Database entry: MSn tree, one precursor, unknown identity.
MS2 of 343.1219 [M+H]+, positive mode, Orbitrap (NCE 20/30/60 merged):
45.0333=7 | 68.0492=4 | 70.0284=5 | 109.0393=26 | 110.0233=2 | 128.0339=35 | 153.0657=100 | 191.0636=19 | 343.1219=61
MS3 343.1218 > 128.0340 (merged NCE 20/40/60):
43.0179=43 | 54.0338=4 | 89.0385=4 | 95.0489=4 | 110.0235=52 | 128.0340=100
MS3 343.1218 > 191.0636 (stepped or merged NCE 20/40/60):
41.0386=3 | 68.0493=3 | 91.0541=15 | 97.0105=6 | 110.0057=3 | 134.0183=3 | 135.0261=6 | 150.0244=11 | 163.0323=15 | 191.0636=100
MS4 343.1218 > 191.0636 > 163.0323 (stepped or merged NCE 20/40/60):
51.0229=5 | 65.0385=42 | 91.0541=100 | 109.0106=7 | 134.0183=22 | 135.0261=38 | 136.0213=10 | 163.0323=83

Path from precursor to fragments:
C17H19N4O2S+ -(C7H8N2O2)-> C10H11N2S+ -(C2H4)-> C8H7N2S+
formula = C17H18N4O2S
smiles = Cc1cc(C(=O)NCCn2nc(-c3cccs3)cc2C2CC2)no1
